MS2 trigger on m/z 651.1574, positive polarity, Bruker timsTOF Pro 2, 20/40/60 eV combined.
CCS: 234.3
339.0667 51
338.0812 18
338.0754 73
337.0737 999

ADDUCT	[2M+Na]+
FORMULA	C14H16ClFN2O3
